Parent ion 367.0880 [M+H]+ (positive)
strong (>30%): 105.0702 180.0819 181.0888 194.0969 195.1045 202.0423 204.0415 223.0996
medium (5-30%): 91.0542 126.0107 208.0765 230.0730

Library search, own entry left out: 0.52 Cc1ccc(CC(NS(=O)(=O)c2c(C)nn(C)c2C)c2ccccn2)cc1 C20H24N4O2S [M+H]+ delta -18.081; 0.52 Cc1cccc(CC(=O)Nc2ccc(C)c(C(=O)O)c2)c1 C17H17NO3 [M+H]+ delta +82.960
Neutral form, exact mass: 366.0805
Determine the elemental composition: C17H19ClN2O3S
What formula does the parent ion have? C17H20ClN2O3S+
Label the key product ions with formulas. 230.0730 C14H13ClN+, 194.0969 C14H12N+, 126.0107 C6H5ClN+, 105.0702 C8H9+, 91.0542 C7H7+
Predicted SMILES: CN(C)S(=O)(=O)c1cc(NC(=O)CCc2ccccc2)ccc1Cl
Instrument: Bruker timsTOF Pro 2
Energy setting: 40 eV
CCS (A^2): 182.8
